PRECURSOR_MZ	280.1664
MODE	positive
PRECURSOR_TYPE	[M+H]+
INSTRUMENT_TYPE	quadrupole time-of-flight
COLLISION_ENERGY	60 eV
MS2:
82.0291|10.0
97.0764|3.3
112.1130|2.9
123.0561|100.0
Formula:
C14H21N3O3
Major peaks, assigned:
123.0561 C6H7N2O+; 97.0764 C5H9N2+; 82.0291 C4H4NO+
Single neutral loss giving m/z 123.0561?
C8H15NO2
Compute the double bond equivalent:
6
Which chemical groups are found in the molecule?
carboxylic acid; amide; pyrazole
Predicted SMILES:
Cc1c(C(=O)NC2(C(=O)O)CCCCCC2)cnn1C
Compound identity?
1-(1,5-dimethyl-1H-pyrazole-4-amido)cycloheptane-1-carboxylic acid
